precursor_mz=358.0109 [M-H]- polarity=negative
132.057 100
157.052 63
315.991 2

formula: C15H11BrFN5
fragments: 157.052 C8H5N4-
smiles: c12ccccc1n1c(n2)N=C(N)NC1c1ccc(F)c(Br)c1
instrument: Bruker timsTOF Pro 2
collision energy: 40 eV
ccs: 171.4
